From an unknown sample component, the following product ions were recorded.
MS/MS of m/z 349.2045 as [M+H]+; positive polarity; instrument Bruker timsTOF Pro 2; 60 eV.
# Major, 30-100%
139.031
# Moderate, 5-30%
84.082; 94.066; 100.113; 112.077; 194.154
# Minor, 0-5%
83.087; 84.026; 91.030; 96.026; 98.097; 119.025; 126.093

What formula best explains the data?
C18H25FN4O2
Which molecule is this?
N-(3-fluoropyridin-4-yl)-4-(4-methylpiperidine-1-carbonyl)piperidine-1-carboxamide
Propose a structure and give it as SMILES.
CC1CCN(C(=O)C2CCN(C(=O)Nc3ccncc3F)CC2)CC1
